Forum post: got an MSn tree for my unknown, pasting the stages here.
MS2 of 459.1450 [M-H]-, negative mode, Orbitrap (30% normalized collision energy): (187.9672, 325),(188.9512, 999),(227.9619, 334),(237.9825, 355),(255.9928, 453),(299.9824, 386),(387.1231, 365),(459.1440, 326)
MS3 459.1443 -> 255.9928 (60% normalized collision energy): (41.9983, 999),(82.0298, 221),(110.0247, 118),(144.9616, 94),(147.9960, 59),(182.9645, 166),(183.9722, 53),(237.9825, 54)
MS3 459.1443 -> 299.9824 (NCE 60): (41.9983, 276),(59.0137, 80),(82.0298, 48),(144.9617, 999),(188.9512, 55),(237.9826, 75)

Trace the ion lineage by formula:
C21H29Cl2N2O5- -(C10H21NO3)-> C11H8Cl2NO2-
C21H29Cl2N2O5- -(C9H21NO)-> C12H8Cl2NO4-
Q: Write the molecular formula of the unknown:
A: C21H30Cl2N2O5
Q: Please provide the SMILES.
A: CCCCCN(CCCOC)C(=O)C(CCC(=O)O)NC(=O)c1ccc(Cl)c(Cl)c1
Q: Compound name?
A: Loxiglumide
